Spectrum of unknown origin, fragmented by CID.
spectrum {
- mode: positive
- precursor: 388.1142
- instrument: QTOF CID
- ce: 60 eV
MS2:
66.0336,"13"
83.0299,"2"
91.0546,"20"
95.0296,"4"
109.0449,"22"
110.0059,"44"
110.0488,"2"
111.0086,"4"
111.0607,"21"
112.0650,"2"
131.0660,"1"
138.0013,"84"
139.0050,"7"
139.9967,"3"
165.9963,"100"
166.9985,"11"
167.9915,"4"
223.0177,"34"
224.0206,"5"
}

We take [M+H]+, so the intact neutral weighs 388.1142 - 1.0073 = 387.1069 Da.
At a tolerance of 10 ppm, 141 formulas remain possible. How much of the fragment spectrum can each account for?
C15H17F3N5O2P -0.7 ppm, 99%
C16H19F2N3O4S +1.3 ppm, 100%
C14H21F4N3OS2 +1.8 ppm, 98%
C12H18FN9OS2 +2.4 ppm, 100%
Coverage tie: C16H19F2N3O4S and C12H18FN9OS2. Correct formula C16H19F2N3O4S, mass error +1.3 ppm, RDBE 8.
Working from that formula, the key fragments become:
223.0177 C9H7N2O3S+, loss of C7H13F2NO
111.0607 C7H8F+, loss of C9H12FN3O4S
109.0449 C7H6F+, loss of C9H14FN3O4S
95.0296 C6H4F+, loss of C10H16FN3O4S
66.0336 C4H4N+, loss of C12H16F2N2O4S
Candidate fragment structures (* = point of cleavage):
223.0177 *C(=O)c1cc2c(=O)n(C)c(=O)n(C)c2s1
Best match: Cn1c(=O)c2cc(C(=O)NCC3(O)CCC(F)(F)CC3)sc2n(C)c1=O [C16H19F2N3O4S]
